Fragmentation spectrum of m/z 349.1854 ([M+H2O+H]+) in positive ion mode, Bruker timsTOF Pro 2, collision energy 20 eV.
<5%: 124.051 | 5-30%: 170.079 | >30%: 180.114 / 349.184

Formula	C17H22N4O3
Fragments	180.114 C9H14N3O+
Rdbe	9
Smiles	CN1C(=O)CCC1C(=O)N1CCN(c2ccc(C(N)=O)cc2)CC1
